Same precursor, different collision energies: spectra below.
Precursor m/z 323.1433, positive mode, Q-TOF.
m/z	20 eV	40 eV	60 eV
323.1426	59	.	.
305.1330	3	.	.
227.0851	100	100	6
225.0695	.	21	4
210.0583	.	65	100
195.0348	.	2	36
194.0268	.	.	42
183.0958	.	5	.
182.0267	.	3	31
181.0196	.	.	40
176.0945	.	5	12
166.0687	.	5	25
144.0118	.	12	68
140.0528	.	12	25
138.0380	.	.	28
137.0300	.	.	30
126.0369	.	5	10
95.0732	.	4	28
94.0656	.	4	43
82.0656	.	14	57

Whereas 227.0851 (C10H15N2O2S+) is the most intense fragment under gentle conditions, 210.0583 (C10H12NO2S+) prevails under harsh ones.
Adduct: [M+H]+
Fragments: 227.0851 C10H15N2O2S+, 225.0695 C10H13N2O2S+, 210.0583 C10H12NO2S+, 195.0348 C9H9NO2S+, 194.0268 C9H8NO2S+, 182.0267 C8H8NO2S+, 181.0196 C8H7NO2S+, 166.0687 C9H12NS+
Formula: C16H22N2O3S
Smiles: Cc1nc(C2CCN(C(=O)CC3CCC3)CC2)sc1C(=O)O
Name: 2-[1-(2-cyclobutylacetyl)piperidin-4-yl]-4-methyl-1,3-thiazole-5-carboxylic acid
